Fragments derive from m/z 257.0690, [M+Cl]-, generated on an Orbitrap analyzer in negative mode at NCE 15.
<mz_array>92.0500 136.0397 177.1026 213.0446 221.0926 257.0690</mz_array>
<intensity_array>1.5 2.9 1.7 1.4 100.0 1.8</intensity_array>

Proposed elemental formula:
C11H14N2O3
Exercise: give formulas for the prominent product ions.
221.0926 C11H13N2O3-
Annotated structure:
CC(C)NC(=O)Nc1ccc(C(=O)O)cc1
